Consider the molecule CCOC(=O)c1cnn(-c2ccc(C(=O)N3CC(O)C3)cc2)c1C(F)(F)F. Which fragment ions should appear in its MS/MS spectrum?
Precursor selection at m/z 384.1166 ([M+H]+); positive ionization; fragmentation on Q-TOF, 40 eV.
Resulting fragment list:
255.039,11 / 269.054,9 / 283.033,100 / 283.069,2 / 311.065,73 / 356.085,9 / 384.118,5
